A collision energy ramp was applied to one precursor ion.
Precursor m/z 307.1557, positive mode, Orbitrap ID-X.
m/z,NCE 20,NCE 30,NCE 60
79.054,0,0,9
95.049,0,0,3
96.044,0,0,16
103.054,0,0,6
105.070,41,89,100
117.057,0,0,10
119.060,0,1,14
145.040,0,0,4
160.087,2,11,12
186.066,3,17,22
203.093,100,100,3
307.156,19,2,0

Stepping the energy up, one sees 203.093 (C10H11N4O+) lose its lead to 105.070 (C8H9+).
- Ion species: [M+H]+
- Fragment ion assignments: 203.093 C10H11N4O+; 186.066 C10H8N3O+; 160.087 C9H10N3+; 105.070 C8H9+
- Which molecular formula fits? C18H18N4O
- Structure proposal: Cc1c(C(=O)NC(C)c2ccccc2)cnn1-c1ccccn1
